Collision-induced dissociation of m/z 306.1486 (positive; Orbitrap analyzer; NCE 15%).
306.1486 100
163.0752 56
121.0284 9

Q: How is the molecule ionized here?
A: [M+H]+
Q: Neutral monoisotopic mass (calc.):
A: 305.1416
Q: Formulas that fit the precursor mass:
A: C12H20F5NO2 (-0.3 ppm), C20H19NO2 (-0.8 ppm), C15H20ClN5 (+2.0 ppm); 16 CHNOPSFCl formulas within 5 ppm
Q: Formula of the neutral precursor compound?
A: C20H19NO2
Q: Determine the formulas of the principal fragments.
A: 163.0752 C10H11O2+, 121.0284 C7H5O2+
Q: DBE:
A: 12
Q: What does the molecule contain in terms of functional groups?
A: amide, benzene ring
Q: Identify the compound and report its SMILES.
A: N(C(=O)c1ccc(OC(C)C)cc1)c1ccc2ccccc2c1
